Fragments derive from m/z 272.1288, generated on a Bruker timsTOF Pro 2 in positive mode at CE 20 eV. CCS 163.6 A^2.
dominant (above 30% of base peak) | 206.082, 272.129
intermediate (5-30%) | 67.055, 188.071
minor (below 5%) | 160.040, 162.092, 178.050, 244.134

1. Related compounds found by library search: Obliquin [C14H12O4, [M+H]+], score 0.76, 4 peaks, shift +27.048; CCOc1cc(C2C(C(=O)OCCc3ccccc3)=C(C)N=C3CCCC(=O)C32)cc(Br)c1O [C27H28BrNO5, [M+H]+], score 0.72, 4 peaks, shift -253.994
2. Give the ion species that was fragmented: [M+H-NH3]+
3. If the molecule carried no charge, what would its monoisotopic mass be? 288.1474
4. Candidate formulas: C11H23F3N2OS (-0.9 ppm), C16H20N2O3 (+2.4 ppm), C14H25O4P (-3.4 ppm), C16H20F4 (-7.1 ppm), C16H23ClF2 (+8.5 ppm); 20 CHNOPSFCl formulas within 10 ppm
5. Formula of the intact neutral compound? C16H20N2O3
6. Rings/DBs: 8
7. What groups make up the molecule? amide, benzene ring
8. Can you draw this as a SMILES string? CCOc1ccc(NC(=O)CC2C=CCC2)c(C(N)=O)c1
9. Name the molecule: 2-[2-(cyclopent-2-en-1-yl)acetamido]-5-ethoxybenzamide
